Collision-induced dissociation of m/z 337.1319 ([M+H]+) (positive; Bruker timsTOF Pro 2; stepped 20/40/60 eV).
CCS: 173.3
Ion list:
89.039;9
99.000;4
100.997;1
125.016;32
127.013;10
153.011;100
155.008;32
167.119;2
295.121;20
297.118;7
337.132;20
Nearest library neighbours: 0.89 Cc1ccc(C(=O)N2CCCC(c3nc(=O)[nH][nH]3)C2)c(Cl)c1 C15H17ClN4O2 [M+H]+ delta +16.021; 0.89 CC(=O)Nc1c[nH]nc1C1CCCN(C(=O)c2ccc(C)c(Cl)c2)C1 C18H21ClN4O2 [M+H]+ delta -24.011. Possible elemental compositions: C17H21ClN2O3 (+1.6 ppm), C15H25FO3S2 (+5.1 ppm), C11H21F4N2O3P (+6.0 ppm); 66 CHNOPSFCl formulas within 10 ppm. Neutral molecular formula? C17H21ClN2O3. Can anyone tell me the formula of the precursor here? C17H22ClN2O3+. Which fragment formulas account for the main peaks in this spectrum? 295.121 C15H20ClN2O2+; 153.011 C8H6ClO+; 125.016 C7H6Cl+. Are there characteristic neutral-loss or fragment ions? 125.016 = chlorobenzyl. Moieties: amide, benzene ring, piperidine, morpholine, aryl chloride. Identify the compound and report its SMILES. CC(=O)N1CCOC2CCN(C(=O)c3ccc(C)cc3Cl)CC21.
